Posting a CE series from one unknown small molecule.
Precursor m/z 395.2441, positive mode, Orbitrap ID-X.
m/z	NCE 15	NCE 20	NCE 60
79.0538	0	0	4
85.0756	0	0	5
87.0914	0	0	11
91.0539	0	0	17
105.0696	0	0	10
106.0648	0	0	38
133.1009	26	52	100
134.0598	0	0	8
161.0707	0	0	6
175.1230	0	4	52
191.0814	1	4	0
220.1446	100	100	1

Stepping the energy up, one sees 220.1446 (C12H18N3O+) lose its lead to 133.1009 (C10H13+).
ADDUCT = [M+H]+
FORMULA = C23H30N4O2
SMILES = Cc1cc(C)c(CNC(=O)N2CCN(C(C(N)=O)c3ccccc3)CC2)c(C)c1
